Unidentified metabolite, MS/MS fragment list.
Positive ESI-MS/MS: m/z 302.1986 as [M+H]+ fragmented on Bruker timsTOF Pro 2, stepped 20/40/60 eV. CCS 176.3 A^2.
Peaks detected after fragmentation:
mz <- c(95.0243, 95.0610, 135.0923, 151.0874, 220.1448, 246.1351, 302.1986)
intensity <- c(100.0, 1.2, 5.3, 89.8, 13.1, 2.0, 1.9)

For [M+H]+ the neutral molecule weighs 302.1986 - 1.0073 = 301.1913.
Against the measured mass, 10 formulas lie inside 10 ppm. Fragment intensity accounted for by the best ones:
C13H24FN5O2 -0.3 ppm, 93%
C14H28N3O2P -2.0 ppm, 94%
C8H25ClFN9 +2.6 ppm, 91%
C16H23N5O +3.5 ppm, 100%
C13H27N5OS -7.7 ppm, 93%
Fragment-based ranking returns C16H23N5O; error = +3.5 ppm, RDBE = 8.
Here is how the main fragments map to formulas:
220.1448 C12H18N3O+, loss of C4H6N2
151.0874 C8H11N2O+, loss of C8H13N3
135.0923 C8H11N2+, loss of C8H13N3O
95.0243 C4H3N2O+, loss of C12H21N3
Answer: C16H23N5O, Cn1cc(C2CCCN2C(=O)c2cnn(C(C)(C)C)c2)cn1
